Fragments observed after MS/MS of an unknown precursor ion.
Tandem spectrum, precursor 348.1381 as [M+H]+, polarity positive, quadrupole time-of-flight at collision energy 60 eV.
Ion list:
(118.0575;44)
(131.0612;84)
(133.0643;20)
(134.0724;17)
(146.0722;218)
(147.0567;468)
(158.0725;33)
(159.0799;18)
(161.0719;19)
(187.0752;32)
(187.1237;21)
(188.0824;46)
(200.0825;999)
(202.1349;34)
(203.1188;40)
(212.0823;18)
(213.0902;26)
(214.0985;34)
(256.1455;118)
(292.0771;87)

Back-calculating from [M+H]+, 348.1381 - 1.0073 yields a neutral mass of 347.1308 Da.
How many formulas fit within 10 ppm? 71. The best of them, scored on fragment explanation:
C15H15F2N7O +0.6 ppm, 100%
C17H21N3O3S +1.3 ppm, 100%
C12H16F3N7O2 -2.7 ppm, 99%
Coverage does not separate C17H21N3O3S from C15H15F2N7O; the formula is C17H21N3O3S (+1.3 ppm, RDBE 9).
Explained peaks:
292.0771 C13H14N3O3S+, loss of C4H8
256.1455 C15H18N3O+, loss of C2H4O2S
200.0825 C11H10N3O+, loss of C6H12O2S
188.0824 C10H10N3O+, loss of C7H12O2S
147.0567 C8H7N2O+, loss of C9H15NO2S
146.0722 C8H8N3+, loss of C9H14O3S
131.0612 C8H7N2+, loss of C9H15NO3S
Annotation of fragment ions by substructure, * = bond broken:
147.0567 *c1ccc(-c2noc(*)n2)cc1
This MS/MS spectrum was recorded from O=S1(=O)CCC(c2nc(-c3ccc(N4CCCCC4)cc3)no2)C1, which has the formula C17H21N3O3S.
